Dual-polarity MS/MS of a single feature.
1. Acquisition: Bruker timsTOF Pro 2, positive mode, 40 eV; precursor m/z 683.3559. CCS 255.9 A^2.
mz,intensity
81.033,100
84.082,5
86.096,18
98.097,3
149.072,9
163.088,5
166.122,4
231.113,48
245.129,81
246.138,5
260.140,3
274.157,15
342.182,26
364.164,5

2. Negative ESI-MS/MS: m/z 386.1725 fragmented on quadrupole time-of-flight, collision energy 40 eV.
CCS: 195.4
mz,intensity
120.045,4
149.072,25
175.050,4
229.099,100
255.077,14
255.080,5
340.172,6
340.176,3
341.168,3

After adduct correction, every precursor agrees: 341.1743 from 683.3559 as [2M+H]+; 341.1743 from 386.1725 as [M+HCOO]-.
Which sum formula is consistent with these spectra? C19H23N3O3. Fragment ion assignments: from the [M+HCOO]- precursor, 255.077 C14H11N2O3-; 229.099 C13H13N2O2-; 175.050 C9H7N2O2-; 149.072 C8H9N2O-; 120.045 C7H6NO-. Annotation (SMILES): O=C(NCc1cccc(C(=O)NCc2ccco2)c1)NCC1CCC1.
